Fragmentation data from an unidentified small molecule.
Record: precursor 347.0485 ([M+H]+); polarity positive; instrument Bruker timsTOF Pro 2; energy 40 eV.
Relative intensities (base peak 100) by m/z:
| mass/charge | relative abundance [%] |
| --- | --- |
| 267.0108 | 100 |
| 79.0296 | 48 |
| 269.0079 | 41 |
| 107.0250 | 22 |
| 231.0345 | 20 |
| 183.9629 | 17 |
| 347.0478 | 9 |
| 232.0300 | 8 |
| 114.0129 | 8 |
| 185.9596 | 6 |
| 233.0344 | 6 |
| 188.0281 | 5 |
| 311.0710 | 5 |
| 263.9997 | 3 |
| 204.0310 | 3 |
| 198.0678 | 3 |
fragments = 267.0108 C10H8ClN4OS+, 188.0281 C9H6N3S+, 183.9629 C7H3ClNOS+, 114.0129 C3H4N3S+, 79.0296 C4H3N2+
formula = C14H11ClN6OS
rdbe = 12
groups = amide, benzene ring, aryl chloride
smiles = Cn1cnnc1Sc1ccc(NC(=O)c2cnccn2)cc1Cl
